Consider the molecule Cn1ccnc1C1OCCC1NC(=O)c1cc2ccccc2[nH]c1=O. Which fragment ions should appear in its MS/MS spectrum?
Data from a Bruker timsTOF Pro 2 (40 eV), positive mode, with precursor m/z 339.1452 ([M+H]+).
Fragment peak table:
#m/z;intensità [%]
172.040;100
150.103;32
151.087;25
123.092;10
321.135;10
138.103;9
116.050;7
168.114;6
123.056;5
303.125;5
268.109;4
133.076;4
109.076;3
239.082;3
121.076;3
109.040;3
Collision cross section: 180.2
